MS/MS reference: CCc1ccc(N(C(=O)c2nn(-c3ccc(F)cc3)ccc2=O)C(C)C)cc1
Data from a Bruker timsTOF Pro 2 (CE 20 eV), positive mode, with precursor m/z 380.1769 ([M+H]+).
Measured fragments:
(380.178 100) [C22H23FN3O2+],(338.131 94) [C19H17FN3O2+],(320.120 23) [C19H15FN3O+],(217.042 6) [C11H6FN2O2+],(172.113 2)
CCS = 184.8
